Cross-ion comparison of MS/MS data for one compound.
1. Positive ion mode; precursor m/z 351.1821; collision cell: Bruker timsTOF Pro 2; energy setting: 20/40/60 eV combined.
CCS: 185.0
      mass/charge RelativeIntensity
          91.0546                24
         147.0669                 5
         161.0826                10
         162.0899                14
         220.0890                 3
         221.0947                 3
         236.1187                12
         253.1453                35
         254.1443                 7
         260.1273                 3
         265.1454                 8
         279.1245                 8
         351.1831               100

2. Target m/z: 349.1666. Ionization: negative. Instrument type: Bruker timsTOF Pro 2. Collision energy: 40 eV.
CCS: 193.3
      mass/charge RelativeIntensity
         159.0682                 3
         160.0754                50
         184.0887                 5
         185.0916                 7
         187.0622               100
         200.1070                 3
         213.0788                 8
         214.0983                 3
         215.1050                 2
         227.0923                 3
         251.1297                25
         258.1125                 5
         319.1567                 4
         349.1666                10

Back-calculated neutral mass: 350.1748 from 351.1821 as [M+H]+; 350.1739 from 349.1666 as [M-H]-.
Give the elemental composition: C20H22N4O2
Which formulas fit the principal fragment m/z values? from the [M+H]+ precursor, 265.1454 C16H17N4+; 253.1453 C15H17N4+; 236.1187 C15H14N3+; 161.0826 C8H9N4+; 91.0546 C7H7+
Putative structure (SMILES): Cc1c(C)n(Cc2ccccc2)c2ncnc(NC(=O)C3CCOC3)c12
Which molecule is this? N-{7-benzyl-5,6-dimethyl-7H-pyrrolo[2,3-d]pyrimidin-4-yl}oxolane-3-carboxamide
